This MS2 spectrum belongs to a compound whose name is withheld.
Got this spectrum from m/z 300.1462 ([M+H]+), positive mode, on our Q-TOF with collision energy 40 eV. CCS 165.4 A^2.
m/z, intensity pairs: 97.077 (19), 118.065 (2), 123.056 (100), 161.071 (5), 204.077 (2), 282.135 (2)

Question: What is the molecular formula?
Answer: C15H17N5O2
Question: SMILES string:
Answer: Cc1nn(C)cc1C(=O)Nc1cccc(N2CCNC2=O)c1
